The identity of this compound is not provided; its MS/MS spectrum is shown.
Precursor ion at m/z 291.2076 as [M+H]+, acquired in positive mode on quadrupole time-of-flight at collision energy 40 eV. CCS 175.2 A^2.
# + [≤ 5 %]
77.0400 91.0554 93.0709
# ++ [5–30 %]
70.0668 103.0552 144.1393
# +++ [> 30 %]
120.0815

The [M+H]+ assignment implies a neutral mass of 291.2076 - 1.0073 = 290.2003 Da.
Candidates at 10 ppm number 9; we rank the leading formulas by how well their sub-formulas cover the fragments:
C17H26N2O2 +3.1 ppm, 100%
C10H23FN8O +8.4 ppm, 22%
C10H26N8S +0.7 ppm, 20%
C12H24F2N6 -9.4 ppm, 20%
C17H26N2O2 was retained as the molecular formula: +3.1 ppm, RDBE 6, best fragment agreement.
The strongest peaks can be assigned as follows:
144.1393 C8H18NO+, loss of C9H9NO
120.0815 C8H10N+, loss of C9H17NO2; phenylalanine immonium
103.0552 C8H7+, loss of C9H20N2O2
93.0709 C7H9+, loss of C10H18N2O2
70.0668 C4H8N+, loss of C13H19NO2; pyrrolinium (proline/pyrrolidine immonium)
Substructures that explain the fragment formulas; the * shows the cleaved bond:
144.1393 *N1CCC(OCC(C)C)C1
120.0815 *C(N)Cc1ccccc1
103.0552 *C(*)Cc1ccccc1
93.0709 *Cc1ccccc1
Compound: CC(C)COC1CCN(C(=O)C(N)Cc2ccccc2)C1; Formula: C17H26N2O2
